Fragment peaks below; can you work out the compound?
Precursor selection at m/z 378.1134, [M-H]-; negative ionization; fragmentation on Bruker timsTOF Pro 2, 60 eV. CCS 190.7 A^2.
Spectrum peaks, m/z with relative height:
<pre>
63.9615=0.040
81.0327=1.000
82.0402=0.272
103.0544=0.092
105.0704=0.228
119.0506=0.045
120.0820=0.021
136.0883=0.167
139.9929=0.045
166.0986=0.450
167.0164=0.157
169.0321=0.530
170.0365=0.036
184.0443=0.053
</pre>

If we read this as [M-H]-, the neutral should be 378.1134 + 1.0073 = 379.1207 Da.
121 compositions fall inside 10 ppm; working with C17H21N3O5S (+1.3 ppm; RDBE 9).
Product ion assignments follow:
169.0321 C8H9O2S-, loss of C9H11N3O3
167.0164 C8H7O2S-, loss of C9H13N3O3
166.0986 C8H12N3O-, loss of C9H8O4S
136.0883 C7H10N3-, loss of C10H10O5S
105.0704 C8H9-, loss of C9H11N3O5S
103.0544 C8H7-, loss of C9H13N3O5S
82.0402 C3H4N3-, loss of C14H16O5S
Observed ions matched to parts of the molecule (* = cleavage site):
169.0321 *c1cc(S(*)(=O)=O)ccc1CC
167.0164 *c1cc(S(*)(=O)=O)ccc1CC
166.0986 *Nc1ccn(C2CCOCC2)n1
105.0704 *c1ccc(CC)c(*)c1
The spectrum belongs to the C17H21N3O5S compound CCc1ccc(S(=O)(=O)Nc2ccn(C3CCOCC3)n2)cc1C(=O)O.
